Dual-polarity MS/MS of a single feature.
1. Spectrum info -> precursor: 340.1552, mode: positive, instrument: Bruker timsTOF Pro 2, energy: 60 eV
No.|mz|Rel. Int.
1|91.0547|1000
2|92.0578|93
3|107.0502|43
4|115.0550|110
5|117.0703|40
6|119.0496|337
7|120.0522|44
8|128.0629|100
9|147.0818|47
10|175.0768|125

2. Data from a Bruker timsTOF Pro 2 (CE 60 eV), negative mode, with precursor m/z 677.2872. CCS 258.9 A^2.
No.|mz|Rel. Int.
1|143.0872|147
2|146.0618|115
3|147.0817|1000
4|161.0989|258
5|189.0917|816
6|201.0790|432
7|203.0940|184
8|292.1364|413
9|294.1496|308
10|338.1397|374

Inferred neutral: 339.1479 from 340.1552 as [M+H]+; 339.1472 from 677.2872 as [2M-H]-
Formula	C20H21NO4
Fragments	from the [2M-H]- precursor, 338.1397 C20H20NO4-, 294.1496 C19H20NO2-, 292.1364 C19H18NO2-, 189.0917 C12H13O2-, 147.0817 C10H11O-
Smiles	c1cc(C(=O)N(CC(=O)O)Cc2ccccc2)cc(C2CCOC2)c1
Name	2-{N-benzyl-1-[3-(oxolan-3-yl)phenyl]formamido}acetic acid
